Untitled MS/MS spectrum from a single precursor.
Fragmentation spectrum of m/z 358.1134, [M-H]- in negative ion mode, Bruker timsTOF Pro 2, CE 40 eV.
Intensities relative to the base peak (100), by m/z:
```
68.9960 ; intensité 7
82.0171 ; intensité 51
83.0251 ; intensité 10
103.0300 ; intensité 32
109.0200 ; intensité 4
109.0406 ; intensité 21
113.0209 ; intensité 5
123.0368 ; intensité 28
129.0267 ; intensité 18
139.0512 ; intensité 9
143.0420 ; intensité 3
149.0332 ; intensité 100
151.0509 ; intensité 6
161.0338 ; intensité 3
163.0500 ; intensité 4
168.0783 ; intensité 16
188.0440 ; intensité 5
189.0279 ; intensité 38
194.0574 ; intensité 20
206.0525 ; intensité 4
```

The [M-H]- assignment implies a neutral mass of 358.1134 + 1.0073 = 359.1207 Da.
Accurate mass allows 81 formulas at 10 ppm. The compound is C14H16F3N5O3 (+0.4 ppm, 8 rings plus double bonds).
Main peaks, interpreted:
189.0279 C7H4F3N2O-, loss of C7H11N3O2
149.0332 C5H4F3N2-, loss of C9H11N3O3
123.0368 C6H4FN2-, loss of C8H11F2N3O3
109.0406 C5H5N2O-, loss of C9H10F3N3O2
103.0300 C6H3N2-, loss of C8H12F3N3O3
Observed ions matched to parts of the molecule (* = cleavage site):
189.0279 *C(=O)Cn1cc(C)c(C(F)(F)F)n1
149.0332 *n1cc(C)c(C(F)(F)F)n1
109.0406 *CC(*)Oc1cn[nH]c1
Confirmed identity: 2-[4-methyl-3-(trifluoromethyl)-1H-pyrazol-1-yl]-N-[(3S,4S)-4-(1H-pyrazol-4-yloxy)oxolan-3-yl]acetamide, C14H16F3N5O3, Cc1cn(CC(=O)NC2COCC2Oc2cn[nH]c2)nc1C(F)(F)F
